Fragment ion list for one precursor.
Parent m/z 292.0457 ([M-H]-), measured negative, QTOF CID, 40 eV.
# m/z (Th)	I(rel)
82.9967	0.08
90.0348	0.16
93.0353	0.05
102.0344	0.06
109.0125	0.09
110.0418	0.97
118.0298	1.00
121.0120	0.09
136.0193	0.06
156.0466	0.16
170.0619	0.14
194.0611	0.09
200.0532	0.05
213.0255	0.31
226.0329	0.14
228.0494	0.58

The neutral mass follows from [M-H]- as 292.0457 + 1.0073 = 293.0530 Da.
Elemental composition C14H12FNO3S (+2.7 ppm, RDBE 9), picked from 50 formulas within 10 ppm.
Explained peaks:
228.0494 C13H10NOS-, loss of CHFO2
226.0329 C13H8NOS-, loss of CH3FO2
213.0255 C12H7NOS-, loss of C2H4FO2
170.0619 C8H9FNO2-, loss of C6H2OS
156.0466 C7H7FNO2-, loss of C7H4OS
121.0120 C7H5S-, loss of C7H6FNO3
118.0298 C7H4NO-, loss of C7H7FO2S
110.0418 C6H5FN-, loss of C8H6O3S
90.0348 C6H4N-, loss of C8H7FO3S
Substructures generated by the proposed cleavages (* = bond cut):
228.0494 *c1ccc(*)c(NC(=O)C(C)c2ccsc2)c1
226.0329 *c1ccc(*)c(NC(=O)C(C)c2ccsc2)c1
156.0466 *Nc1cc(C(=O)O)ccc1F
110.0418 *Nc1cc(*)ccc1F
Pretty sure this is 4-fluoro-3-[2-(thiophen-3-yl)propanamido]benzoic acid, C14H12FNO3S, SMILES CC(C(=O)Nc1cc(C(=O)O)ccc1F)c1ccsc1.
